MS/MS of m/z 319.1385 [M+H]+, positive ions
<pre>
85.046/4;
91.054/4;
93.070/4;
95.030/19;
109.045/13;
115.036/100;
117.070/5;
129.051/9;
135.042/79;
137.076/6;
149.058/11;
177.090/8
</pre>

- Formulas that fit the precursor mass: C13H17F3N4O2 (+2.7 ppm), C8H18ClF3N8 (+5.4 ppm), C18H17F3N2 (-9.9 ppm); 45 CHNOPSFCl formulas within 10 ppm
- Proposed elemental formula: C13H17F3N4O2
- Which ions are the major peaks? 177.090 C9H12F3+; 149.058 C7H8F3+; 137.076 C9H10F+; 135.042 C6H6F3+; 129.051 C7H7F2+
- Detected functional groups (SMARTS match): amide; trifluoromethyl
- 2D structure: Nc1nnc(CNC(=O)C23CCC(C(F)(F)F)(CC2)CC3)o1
- Instrument: Bruker timsTOF Pro 2
- Which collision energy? 60 eV
- CCS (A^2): 173.3
